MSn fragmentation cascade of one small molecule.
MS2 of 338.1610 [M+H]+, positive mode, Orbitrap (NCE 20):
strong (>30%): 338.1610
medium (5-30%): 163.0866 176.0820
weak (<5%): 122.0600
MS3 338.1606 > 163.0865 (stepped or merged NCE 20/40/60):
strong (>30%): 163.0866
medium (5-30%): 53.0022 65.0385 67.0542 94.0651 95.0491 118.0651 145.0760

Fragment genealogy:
C18H20N5O2+ -(C9H9N3O)-> C9H11N2O+
formula	C18H19N5O2
smiles	Cc1ncc(C(=O)Oc2ccc(-c3ncn(C)n3)cc2)c(C(C)C)n1
